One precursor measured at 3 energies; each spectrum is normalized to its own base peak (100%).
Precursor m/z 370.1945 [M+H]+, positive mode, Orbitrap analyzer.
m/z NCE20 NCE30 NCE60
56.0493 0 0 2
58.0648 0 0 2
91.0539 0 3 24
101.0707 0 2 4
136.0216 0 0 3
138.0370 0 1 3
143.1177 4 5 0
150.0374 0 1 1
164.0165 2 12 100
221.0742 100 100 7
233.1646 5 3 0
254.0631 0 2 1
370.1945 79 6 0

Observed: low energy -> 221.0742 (C11H13N2OS+) base peak; high energy -> 164.0165 (C8H6NOS+) base peak.
formula	C21H27N3OS
smiles	CC(C)N(CCCNC(=O)c1cc2sccc2n1C)Cc1ccccc1
